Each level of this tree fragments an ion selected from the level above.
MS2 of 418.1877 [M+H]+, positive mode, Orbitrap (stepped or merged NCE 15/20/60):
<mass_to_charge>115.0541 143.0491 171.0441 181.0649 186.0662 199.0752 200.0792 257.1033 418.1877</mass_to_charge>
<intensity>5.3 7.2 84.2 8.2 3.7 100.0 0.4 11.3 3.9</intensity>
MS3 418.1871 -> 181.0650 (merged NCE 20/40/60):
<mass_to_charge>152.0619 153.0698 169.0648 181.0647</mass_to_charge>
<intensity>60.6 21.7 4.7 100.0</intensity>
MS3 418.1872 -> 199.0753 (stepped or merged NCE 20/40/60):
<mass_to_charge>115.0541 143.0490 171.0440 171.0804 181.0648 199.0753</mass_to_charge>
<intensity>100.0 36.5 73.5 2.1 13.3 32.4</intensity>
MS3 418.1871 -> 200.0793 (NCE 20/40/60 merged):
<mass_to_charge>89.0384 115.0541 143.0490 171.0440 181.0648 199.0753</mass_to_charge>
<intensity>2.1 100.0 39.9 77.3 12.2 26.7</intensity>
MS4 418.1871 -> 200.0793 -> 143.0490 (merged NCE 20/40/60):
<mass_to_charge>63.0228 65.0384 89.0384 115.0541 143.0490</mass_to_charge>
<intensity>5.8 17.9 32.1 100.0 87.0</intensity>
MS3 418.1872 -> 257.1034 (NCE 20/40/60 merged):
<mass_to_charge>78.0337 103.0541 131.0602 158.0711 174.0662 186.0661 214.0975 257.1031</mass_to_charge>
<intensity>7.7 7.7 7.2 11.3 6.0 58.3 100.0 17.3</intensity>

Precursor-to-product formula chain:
C23H24N5O3+ -(C10H15N5O2)-> C13H9O+
C23H24N5O3+ -(C10H13N5O)-> C13H11O2+
Formula: C23H23N5O3
Predicted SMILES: CCOc1ccc2ccccc2c1C(=O)Nc1cc(C)nn1-c1nc(=O)cc(CC)[nH]1
